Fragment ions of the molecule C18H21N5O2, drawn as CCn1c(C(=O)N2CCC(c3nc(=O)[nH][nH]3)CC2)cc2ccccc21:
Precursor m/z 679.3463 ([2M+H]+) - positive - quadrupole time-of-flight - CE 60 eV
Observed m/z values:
172.076(100), 195.088(23), 152.083(6), 154.066(2)
CCS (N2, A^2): 242.7
